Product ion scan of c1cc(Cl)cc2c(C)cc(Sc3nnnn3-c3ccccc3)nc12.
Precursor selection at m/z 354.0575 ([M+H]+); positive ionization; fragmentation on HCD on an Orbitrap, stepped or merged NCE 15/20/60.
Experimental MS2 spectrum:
30-100%: 209.0062, 326.0516. 5-30%: 65.0385, 117.0448, 140.0495, 141.0573, 164.0262, 172.0217, 173.0296, 176.0263, 194.0368, 226.0091. 0-5%: 165.0341.
